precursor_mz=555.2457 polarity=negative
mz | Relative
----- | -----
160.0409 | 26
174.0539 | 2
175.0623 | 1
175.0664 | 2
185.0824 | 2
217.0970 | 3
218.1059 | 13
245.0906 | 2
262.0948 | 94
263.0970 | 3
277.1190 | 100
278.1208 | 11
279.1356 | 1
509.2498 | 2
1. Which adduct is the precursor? [2M-H]-
2. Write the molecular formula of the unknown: C14H18N2O4
3. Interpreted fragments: 277.1190 C14H17N2O4-, 160.0409 C9H6NO2-
4. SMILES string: c1cc(OC)c(C(=O)N2CCCNC(=O)C2C)cc1O
5. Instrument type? Bruker timsTOF Pro 2
6. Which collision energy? stepped 20/40/60 eV
7. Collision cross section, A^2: 228.8
